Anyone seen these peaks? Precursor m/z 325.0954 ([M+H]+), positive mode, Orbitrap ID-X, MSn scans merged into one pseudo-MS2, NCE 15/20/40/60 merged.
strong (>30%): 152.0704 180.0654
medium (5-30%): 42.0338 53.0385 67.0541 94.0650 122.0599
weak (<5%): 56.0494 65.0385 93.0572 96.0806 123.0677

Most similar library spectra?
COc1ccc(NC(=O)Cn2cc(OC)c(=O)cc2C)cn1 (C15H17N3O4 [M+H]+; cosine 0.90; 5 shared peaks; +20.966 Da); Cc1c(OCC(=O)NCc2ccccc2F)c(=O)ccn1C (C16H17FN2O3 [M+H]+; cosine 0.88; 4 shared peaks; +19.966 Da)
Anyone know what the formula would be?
C13H16N4O4S
Identify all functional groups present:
amide, methoxy, pyridine
Tentative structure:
COCc1nnc(NC(=O)Cn2cc(OC)c(=O)cc2C)s1
Exam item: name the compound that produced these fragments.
2-(5-methoxy-2-methyl-4-oxopyridin-1(4H)-yl)-N-(5-(methoxymethyl)-1,3,4-thiadiazol-2-yl)acetamide
